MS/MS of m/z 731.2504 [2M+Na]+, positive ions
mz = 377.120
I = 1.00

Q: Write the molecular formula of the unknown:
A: C16H17F3N4O2
Q: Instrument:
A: Bruker timsTOF Pro 2
Q: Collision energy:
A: 40 eV
Q: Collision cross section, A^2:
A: 250.6
